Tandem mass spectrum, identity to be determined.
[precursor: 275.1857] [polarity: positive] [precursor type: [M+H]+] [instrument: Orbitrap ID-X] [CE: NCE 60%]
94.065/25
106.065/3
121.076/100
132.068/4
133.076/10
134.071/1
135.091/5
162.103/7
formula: C15H22N4O
smiles: Nc1ccnc2c1CN(CC(=O)NCC1CCC1)CC2
